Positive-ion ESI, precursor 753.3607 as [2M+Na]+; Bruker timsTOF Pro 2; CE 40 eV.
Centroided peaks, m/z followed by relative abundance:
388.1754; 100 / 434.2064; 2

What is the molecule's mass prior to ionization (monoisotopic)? 365.1852
Best-fit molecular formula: C20H23N5O2
